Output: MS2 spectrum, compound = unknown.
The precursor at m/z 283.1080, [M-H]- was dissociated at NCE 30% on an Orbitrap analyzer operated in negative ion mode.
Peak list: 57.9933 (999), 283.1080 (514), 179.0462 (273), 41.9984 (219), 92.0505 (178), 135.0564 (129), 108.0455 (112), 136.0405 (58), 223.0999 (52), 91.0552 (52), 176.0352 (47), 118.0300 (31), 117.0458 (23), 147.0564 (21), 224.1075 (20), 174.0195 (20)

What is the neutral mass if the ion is [M-H]-? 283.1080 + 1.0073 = 284.1153 Da.
Mass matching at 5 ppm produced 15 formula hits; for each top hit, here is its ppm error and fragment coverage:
C10H17N6O2P +0.8 ppm, 85%
C9H13FN8O2 +2.6 ppm, 82%
C16H16N2O3 -2.9 ppm, 100%
C7H18FN6O3P -3.3 ppm, 89%
C8H18ClFN6O2 -3.9 ppm, 72%
The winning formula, C16H16N2O3, shows a -2.9 ppm deviation and RDBE 10.
MS2 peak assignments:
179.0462 C8H7N2O3-, loss of C8H8
136.0405 C7H6NO2-, loss of C9H9NO
135.0564 C7H7N2O-, loss of C9H8O2
108.0455 C6H6NO-, loss of C10H9NO2
92.0505 C6H6N-, loss of C10H9NO3
57.9933 CNO2-, loss of C15H15NO
41.9984 CNO-, loss of C15H15NO2; cyanate
Annotation: O=C(NO)c1cccc(C(=O)NCCc2ccccc2)c1, C16H16N2O3
What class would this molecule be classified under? Benzene and substituted derivatives / Benzoic acids and derivatives
